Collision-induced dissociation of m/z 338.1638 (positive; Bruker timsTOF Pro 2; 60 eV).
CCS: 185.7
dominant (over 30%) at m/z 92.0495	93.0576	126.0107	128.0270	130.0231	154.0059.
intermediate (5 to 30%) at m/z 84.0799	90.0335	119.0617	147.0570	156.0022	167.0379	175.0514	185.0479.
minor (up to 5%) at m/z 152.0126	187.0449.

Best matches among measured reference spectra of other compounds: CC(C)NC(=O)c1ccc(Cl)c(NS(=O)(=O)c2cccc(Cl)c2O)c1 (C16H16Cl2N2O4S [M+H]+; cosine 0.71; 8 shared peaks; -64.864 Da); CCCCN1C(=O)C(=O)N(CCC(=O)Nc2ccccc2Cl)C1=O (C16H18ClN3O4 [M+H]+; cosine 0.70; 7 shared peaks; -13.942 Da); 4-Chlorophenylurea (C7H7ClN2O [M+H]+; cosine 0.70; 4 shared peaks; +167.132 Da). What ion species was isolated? [M+H]+. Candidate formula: C17H24ClN3O2. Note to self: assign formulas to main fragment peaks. 185.0479 C8H10ClN2O+; 167.0379 C8H8ClN2+; 154.0059 C7H5ClNO+; 128.0270 C6H7ClN+; 126.0107 C6H5ClN+; 93.0576 C6H7N+; 92.0495 C6H6N+; 90.0335 C6H4N+. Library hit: 4-chloro-3-{2-[(cyclopropylmethyl)amino]acetamido}-N-methyl-N-(propan-2-yl)benzamide. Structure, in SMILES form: CC(C)N(C)C(=O)c1ccc(Cl)c(NC(=O)CNCC2CC2)c1.
